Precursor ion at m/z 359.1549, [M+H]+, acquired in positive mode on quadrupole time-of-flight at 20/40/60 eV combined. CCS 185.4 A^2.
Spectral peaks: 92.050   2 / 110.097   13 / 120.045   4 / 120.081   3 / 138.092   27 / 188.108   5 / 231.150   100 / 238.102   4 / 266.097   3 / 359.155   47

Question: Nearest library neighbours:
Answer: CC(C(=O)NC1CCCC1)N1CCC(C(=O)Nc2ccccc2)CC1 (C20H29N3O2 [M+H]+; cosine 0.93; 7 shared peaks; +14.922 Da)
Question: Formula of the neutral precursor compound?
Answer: C18H22N4O2S
Question: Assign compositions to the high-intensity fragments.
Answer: 231.150 C14H19N2O+, 138.092 C8H12NO+, 110.097 C7H12N+
Question: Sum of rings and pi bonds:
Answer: 10
Question: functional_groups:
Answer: amide, tertiary amine, benzene ring, piperidine, thiazole
Question: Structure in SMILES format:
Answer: c1cccc(NC(=O)C2CCN(C(C)C(=O)Nc3nccs3)CC2)c1
Question: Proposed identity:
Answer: N-phenyl-1-{1-[(1,3-thiazol-2-yl)carbamoyl]ethyl}piperidine-4-carboxamide
